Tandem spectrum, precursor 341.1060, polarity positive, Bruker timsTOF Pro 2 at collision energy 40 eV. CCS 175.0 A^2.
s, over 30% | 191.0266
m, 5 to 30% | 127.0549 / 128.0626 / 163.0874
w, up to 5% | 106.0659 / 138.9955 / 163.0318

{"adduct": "[M+H]+", "formula": "C19H17ClN2O2", "smiles": "c1(C(=O)NC)cccc(NCc2ccc(-c3ccccc3Cl)o2)c1", "name": "3-({[5-(2-chlorophenyl)furan-2-yl]methyl}amino)-N-methylbenzamide"}
